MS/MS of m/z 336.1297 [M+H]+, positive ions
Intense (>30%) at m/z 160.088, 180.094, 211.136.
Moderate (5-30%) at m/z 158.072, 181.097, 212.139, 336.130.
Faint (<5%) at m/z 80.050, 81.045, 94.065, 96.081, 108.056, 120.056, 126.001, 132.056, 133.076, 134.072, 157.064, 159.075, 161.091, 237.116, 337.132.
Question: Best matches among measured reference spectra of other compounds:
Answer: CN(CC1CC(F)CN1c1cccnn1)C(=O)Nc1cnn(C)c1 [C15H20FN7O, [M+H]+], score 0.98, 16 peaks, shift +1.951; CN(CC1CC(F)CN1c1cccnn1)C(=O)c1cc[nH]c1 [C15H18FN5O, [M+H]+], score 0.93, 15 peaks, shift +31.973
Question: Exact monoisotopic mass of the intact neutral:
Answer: 335.1216
Question: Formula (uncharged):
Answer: C15H18FN5OS
Question: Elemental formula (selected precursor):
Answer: C15H19FN5OS+
Question: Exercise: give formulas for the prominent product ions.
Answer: 211.136 C10H16FN4+; 180.094 C9H11FN3+; 158.072 C9H8N3+
Question: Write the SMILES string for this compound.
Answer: CN(CC1CC(F)CN1c1cccnn1)C(=O)Nc1ccsc1
Question: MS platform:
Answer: Bruker timsTOF Pro 2
Question: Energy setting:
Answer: stepped 20/40/60 eV
Question: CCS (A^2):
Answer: 176.9
